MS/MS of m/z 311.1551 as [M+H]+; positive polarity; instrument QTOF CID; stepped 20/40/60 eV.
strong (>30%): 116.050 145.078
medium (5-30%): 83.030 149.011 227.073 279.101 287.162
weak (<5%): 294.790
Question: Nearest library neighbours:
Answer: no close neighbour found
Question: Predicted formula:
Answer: C19H19FN2O
Question: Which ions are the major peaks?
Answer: 227.073 C17H9N+
Question: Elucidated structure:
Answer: N#Cc1cccc(CNCC2CCOC2c2ccc(F)cc2)c1
